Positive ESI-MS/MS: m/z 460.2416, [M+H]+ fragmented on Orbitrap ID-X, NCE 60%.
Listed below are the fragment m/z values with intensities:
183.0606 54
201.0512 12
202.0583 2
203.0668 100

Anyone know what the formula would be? C25H31F2N3O3
Putative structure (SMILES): CCC(C)C(NC(=O)N1CCN(C(c2ccc(F)cc2)c2ccc(F)cc2)CC1)C(=O)OC
What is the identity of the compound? C25H31F2N3O3
